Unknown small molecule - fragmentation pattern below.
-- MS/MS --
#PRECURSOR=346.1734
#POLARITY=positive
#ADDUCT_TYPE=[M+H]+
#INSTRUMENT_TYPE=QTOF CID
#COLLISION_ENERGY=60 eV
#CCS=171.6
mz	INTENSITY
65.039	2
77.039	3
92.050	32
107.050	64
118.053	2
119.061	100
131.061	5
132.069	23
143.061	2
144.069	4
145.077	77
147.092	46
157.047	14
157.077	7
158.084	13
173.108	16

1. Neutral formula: C19H21F2N3O
2. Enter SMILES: CCn1c(C(C)NCc2ccc(OC(F)F)cc2)nc2ccccc21
